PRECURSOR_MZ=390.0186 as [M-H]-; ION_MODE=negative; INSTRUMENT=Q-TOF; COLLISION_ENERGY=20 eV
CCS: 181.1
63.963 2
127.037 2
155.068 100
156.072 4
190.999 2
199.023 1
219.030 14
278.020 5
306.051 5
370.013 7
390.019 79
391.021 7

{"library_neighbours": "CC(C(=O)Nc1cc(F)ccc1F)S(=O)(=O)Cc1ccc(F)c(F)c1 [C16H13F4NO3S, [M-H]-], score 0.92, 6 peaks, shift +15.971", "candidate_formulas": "C16H13ClF3NO3S (+0.5 ppm), C13H14ClF4NO4S (-2.4 ppm), C17H6ClF4N5 (+2.8 ppm), C11H9Cl2F2N9O (-4.2 ppm); 202 CHNOPSFCl formulas within 10 ppm", "formula": "C16H13ClF3NO3S", "smiles": "CC(C(=O)Nc1ccc(Cl)cc1F)S(=O)(=O)Cc1ccc(F)c(F)c1"}
